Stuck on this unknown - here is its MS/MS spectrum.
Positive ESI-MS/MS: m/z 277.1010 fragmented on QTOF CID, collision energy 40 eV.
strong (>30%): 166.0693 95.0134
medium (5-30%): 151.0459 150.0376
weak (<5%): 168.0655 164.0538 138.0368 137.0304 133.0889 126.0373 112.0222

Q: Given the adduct [M+H]+, what is the neutral mass? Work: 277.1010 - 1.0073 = 276.0937 Da.
Elemental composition C14H16N2O2S (+1.7 ppm, RDBE 8), picked from 36 formulas within 10 ppm.
Peak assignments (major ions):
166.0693 C9H12NS+, loss of C5H5NO2
151.0459 C8H9NS+, loss of C6H8NO2
150.0376 C8H8NS+, loss of C6H9NO2
137.0304 C7H7NS+, loss of C7H10NO2
95.0134 C5H3O2+, loss of C9H14N2S
Candidate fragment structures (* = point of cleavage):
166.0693 *CCCC(C*)c1nc(C)cs1
95.0134 *C(=O)c1ccoc1
It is 1-(furan-3-carbonyl)-3-(4-methyl-1,3-thiazol-2-yl)piperidine, C14H16N2O2S; SMILES string Cc1csc(C2CCCN(C(=O)c3ccoc3)C2)n1.
